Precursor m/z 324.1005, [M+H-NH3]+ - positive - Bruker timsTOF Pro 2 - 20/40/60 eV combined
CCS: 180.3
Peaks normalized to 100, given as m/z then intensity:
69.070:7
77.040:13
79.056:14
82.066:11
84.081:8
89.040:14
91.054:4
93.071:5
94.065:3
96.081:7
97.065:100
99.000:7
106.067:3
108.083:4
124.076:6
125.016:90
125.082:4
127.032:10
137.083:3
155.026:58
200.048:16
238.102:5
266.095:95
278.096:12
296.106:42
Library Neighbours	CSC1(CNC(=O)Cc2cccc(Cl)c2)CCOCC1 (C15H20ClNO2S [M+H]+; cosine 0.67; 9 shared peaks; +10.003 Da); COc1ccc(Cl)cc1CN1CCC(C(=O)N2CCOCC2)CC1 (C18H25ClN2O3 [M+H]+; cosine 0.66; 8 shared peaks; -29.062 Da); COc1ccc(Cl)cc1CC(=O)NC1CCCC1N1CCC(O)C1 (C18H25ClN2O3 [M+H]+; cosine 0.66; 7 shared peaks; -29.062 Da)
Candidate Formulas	C16H27Cl2FS (+0.9 ppm), C16H21ClN2O4 (+2.3 ppm), C19H20ClF3 (-2.3 ppm), C12H14F2N8O2 (-3.0 ppm), C11H21ClF4N2O3 (+6.1 ppm); 71 CHNOPSFCl formulas within 10 ppm
Formula	C16H21ClN2O4
Precursor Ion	C16H19ClNO4+
Neutral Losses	CO (carbon monoxide) to 296.106
Diagnostic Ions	125.016 = chlorobenzyl, 77.040 = phenyl
Name	4-{[2-(4-chloro-2-methylphenoxy)acetamido]methyl}oxane-4-carboxamide
Smiles	Cc1cc(Cl)ccc1OCC(=O)NCC1(C(N)=O)CCOCC1
